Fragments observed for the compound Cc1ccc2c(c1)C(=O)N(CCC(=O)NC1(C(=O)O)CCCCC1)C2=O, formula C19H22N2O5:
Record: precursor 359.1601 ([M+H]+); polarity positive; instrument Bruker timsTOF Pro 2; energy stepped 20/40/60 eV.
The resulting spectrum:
91.0554;3 [C7H7+],98.0977;9 [C6H12N+],119.0500;2 [C8H7O+],147.0451;7 [C9H7O2+],174.0560;100 [C10H8NO2+],216.0662;37 [C12H10NO3+],313.1562;21 [C18H21N2O3+]
CCS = 188.7
